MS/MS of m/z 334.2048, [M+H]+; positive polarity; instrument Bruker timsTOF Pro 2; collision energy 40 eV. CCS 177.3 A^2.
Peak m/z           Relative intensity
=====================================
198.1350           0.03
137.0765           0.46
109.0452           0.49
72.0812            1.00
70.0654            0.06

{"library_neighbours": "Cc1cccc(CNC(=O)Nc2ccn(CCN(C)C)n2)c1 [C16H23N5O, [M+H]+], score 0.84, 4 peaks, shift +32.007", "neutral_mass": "333.1965", "formula": "C17H24FN5O", "groups": "tertiary amine, urea, benzene ring, pyrazole, aryl fluoride", "smiles": "CN(C)CCn1ccc(NC(=O)NC(C)(C)c2cccc(F)c2)n1"}
